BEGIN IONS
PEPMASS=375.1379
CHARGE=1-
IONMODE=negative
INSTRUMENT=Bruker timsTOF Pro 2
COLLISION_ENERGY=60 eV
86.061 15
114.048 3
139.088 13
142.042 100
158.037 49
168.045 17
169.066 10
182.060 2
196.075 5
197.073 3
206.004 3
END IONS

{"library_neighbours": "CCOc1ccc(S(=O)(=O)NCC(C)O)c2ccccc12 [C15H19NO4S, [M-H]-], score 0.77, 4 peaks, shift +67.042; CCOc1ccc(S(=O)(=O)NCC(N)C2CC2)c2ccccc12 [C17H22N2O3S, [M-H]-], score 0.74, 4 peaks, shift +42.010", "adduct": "[M-H]-", "candidate_formulas": "C22H20F4O (+0.4 ppm), C19H24N2O4S (-1.3 ppm), C12H18F6N6O (+1.5 ppm); 112 CHNOPSFCl formulas within 10 ppm", "formula": "C19H24N2O4S", "groups": "amide; sulfonamide; benzene ring; pyrrolidine", "smiles": "CCOc1ccc(S(=O)(=O)NC2CCN(C(=O)CC)C2)c2ccccc12"}
